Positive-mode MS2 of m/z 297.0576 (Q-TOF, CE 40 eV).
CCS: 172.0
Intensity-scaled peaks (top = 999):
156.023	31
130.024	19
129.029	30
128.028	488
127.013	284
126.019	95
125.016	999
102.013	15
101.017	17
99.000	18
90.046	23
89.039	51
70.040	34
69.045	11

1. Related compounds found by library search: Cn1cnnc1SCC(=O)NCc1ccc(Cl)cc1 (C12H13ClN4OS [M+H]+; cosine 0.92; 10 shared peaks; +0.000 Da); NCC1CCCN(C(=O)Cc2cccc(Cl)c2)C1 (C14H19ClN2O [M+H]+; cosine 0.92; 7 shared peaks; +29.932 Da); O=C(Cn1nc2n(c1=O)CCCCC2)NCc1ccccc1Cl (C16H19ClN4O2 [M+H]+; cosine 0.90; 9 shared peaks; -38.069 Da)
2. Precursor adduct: [M+H]+
3. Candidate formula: C12H13ClN4OS
4. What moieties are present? amide, thioether, benzene ring, aryl chloride
5. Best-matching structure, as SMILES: CC(Sc1nnc[nH]1)C(=O)NCc1ccc(Cl)cc1
